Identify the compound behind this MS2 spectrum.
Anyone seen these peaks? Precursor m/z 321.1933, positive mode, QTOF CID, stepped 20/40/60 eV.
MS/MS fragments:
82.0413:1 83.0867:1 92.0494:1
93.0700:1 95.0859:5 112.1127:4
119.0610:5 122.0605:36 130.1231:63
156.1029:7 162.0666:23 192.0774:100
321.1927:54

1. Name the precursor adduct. [M+H]+
2. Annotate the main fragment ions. 192.0774 C9H10N3O2+, 162.0666 C8H8N3O+, 156.1029 C8H14NO2+, 130.1231 C7H16NO+, 122.0605 C7H8NO+
3. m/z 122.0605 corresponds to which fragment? C7H8NO+
4. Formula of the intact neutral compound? C16H24N4O3
5. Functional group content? alcohol; urea; pyrrolidine; pyrimidine
6. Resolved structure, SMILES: CC1CN(C(=O)NCc2ncc3c(n2)CCOC3)CC1(C)CO
